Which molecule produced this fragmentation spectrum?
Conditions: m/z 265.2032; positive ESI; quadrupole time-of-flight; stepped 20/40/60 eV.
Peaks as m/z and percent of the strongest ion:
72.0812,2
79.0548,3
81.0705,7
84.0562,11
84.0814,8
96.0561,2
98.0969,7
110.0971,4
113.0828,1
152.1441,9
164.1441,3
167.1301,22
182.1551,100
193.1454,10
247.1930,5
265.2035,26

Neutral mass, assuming [M+H]+: 265.2032 - 1.0073 = 264.1959 Da.
Tolerance 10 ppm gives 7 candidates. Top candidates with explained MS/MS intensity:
C11H25FN4O2 -0.9 ppm, 9%
C12H29N2O2P -2.8 ppm, 9%
C14H24N4O +3.5 ppm, 100%
C7H21FN10 +9.3 ppm, 39%
m/z 182.1551 is explained by C14H24N4O as C11H20NO+; no subformula of C7H21FN10 matches it.
Most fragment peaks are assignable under C14H24N4O, so it is kept (+3.5 ppm, RDBE 5).
The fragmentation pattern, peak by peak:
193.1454 C10H17N4+, loss of C4H8O
182.1551 C11H20NO+, loss of C3H5N3
167.1301 C8H15N4+, loss of C6H10O
152.1441 C10H18N+, loss of C4H7N3O
84.0562 C3H6N3+, loss of C11H19NO
Interpreted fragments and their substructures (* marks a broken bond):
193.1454 *N(Cc1ncnn1C)CC1(*)CCCC1
182.1551 *CN1CC(C)(C)OC2(CCCC2)C1
167.1301 *N(Cc1ncnn1C)CC(*)(C)C
84.0562 *c1ncnn1C
Solution: 7,7-dimethyl-9-[(1-methyl-1H-1,2,4-triazol-5-yl)methyl]-6-oxa-9-azaspiro[4.5]decane (C14H24N4O), SMILES Cn1ncnc1CN1CC(C)(C)OC2(CCCC2)C1.
